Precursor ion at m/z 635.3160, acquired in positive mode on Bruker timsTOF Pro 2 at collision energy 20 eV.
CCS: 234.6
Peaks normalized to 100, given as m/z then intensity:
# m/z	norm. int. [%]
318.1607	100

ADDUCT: [2M+H]+
FORMULA: C17H20FN3O2
FRAGMENTS: 318.1607 C17H21FN3O2+
